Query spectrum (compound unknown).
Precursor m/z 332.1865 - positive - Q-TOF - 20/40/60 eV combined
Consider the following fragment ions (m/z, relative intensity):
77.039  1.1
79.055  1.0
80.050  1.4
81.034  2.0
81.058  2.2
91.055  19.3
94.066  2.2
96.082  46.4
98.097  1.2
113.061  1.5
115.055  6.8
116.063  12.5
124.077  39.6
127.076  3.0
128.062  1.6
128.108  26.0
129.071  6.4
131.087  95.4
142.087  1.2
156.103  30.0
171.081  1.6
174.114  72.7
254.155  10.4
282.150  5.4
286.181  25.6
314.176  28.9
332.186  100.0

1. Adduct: [M+H]+
2. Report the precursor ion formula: C19H26NO4+
3. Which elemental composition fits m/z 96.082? C6H10N+
4. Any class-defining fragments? 91.055 = benzyl/tropylium
5. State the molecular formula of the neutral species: C19H25NO4
6. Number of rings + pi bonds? 8
7. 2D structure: COCC1(C(=O)O)CCCN(C(=O)Cc2ccc3c(c2)CCC3)C1
